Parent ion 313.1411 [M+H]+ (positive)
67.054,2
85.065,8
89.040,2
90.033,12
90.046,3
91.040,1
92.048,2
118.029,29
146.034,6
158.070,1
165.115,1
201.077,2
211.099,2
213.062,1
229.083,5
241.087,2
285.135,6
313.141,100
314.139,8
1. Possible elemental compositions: C15H16N6O2 (+1.1 ppm), C12H22F2N2O3S (+6.1 ppm), C23H17F (+7.7 ppm); 40 CHNOPSFCl formulas within 10 ppm
2. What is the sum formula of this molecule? C15H16N6O2
3. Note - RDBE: 11
4. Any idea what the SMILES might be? O=C(Nc1cnn(CC2CCCO2)c1)c1ccc2[nH]nnc2c1
5. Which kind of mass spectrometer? Bruker timsTOF Pro 2
6. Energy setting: stepped 20/40/60 eV
7. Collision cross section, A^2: 182.1
